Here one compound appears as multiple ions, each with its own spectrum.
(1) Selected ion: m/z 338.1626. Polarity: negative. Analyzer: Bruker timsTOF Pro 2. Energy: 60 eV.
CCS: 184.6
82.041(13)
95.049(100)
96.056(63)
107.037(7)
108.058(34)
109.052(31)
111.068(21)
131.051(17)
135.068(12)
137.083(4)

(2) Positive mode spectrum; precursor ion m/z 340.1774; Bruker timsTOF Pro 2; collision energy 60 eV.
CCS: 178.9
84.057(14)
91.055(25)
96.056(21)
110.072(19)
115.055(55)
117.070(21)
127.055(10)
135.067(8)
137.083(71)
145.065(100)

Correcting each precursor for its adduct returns 339.1699 from 338.1626 as [M-H]-, 339.1701 from 340.1774 as [M+H]+.
1. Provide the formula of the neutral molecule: C18H21N5O2
2. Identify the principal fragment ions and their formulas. from the [M+H]+ precursor, 145.065 C10H9O+; 137.083 C6H9N4+; 115.055 C9H7+; 96.056 C4H6N3+; 91.055 C7H7+
3. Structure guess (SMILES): c12ccccc1oc(C)c2CN1Cc2nnc(C)n2CC1C(=O)NC
